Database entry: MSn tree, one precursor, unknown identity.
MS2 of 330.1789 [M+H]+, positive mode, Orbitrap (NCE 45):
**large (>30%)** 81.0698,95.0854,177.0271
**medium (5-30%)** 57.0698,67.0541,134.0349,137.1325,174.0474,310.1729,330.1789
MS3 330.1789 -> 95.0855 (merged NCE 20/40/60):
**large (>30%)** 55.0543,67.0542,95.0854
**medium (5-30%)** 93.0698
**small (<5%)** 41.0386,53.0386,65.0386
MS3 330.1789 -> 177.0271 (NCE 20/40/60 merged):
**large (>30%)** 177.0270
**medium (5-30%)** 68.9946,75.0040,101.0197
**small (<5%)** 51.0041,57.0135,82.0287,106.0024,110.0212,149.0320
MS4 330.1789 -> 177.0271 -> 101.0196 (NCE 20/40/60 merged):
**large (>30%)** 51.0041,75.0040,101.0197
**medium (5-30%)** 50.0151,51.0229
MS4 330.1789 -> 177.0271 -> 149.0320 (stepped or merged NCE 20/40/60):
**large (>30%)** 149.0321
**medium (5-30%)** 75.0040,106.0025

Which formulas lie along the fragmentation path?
C16H23F3N3O+ -(C9H12F3N3O)-> C7H11+
C16H23F3N3O+ -(C10H19N)-> C6H4F3N2O+ -(CO)-> C5H4F3N2+
FORMULA: C16H22F3N3O
SMILES: Cn1ncc(C(=O)N2CC3(C)CC2CC(C)(C)C3)c1C(F)(F)F
